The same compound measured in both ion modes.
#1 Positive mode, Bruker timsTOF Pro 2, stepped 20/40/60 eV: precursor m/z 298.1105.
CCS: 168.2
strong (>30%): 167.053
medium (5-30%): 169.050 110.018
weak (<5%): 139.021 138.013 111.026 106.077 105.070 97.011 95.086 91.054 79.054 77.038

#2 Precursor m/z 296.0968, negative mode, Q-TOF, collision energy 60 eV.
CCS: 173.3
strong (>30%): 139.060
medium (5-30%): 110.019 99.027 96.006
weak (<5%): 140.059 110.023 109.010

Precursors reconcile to 297.1032 from 298.1105 as [M+H]+, 297.1041 from 296.0968 as [M-H]-.
{"formula": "C14H19NO4S", "fragments": "from the [M-H]- precursor, 139.060 C8H11S-; 110.023 C5H4NO2-; 110.019 C6H6S-; 99.027 C5H7S-", "smiles": "CCCc1cc(C(=O)N2CCOCC2C(=O)O)sc1C"}
